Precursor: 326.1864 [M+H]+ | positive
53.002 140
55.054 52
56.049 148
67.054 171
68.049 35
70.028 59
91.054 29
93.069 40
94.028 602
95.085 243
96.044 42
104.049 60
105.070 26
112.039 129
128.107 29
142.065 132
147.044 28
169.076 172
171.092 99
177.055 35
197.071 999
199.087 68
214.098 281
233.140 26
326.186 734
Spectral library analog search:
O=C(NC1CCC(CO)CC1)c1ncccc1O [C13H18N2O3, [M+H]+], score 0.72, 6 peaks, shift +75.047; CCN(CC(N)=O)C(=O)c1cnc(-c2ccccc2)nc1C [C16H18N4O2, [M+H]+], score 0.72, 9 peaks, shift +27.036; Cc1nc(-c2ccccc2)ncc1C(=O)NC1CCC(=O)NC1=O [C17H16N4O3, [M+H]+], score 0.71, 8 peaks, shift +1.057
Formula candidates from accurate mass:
C19H23N3O2 (+0.3 ppm), C11H27N5O4S (+2.3 ppm), C14H23F4N3O (+4.3 ppm); 13 CHNOPSFCl formulas within 5 ppm
Anyone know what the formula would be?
C19H23N3O2
What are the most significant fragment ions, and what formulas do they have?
214.098 C12H12N3O+; 197.071 C12H9N2O+; 171.092 C11H11N2+; 169.076 C11H9N2+; 95.085 C7H11+; 67.054 C5H7+; 56.049 C3H6N+; 53.002 C3HO+
Substructure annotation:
amide, alcohol, benzene ring, pyrimidine
In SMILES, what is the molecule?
Cc1nc(-c2ccccc2)ncc1C(=O)NC1CCC(CO)CC1
Instrument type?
Orbitrap ID-X
Energy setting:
merged NCE 20/45/60
